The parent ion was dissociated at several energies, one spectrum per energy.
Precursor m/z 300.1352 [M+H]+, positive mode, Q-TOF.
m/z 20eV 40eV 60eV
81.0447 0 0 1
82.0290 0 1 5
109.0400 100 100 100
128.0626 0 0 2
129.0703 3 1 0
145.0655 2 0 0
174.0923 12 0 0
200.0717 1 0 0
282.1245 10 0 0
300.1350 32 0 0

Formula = C16H17N3O3
Name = rac-(3R,4R)-1-(1-methyl-1H-pyrazole-4-carbonyl)-4-phenylpyrrolidine-3-carboxylic acid
Smiles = Cn1cc(C(=O)N2CC(C(=O)O)C(c3ccccc3)C2)cn1
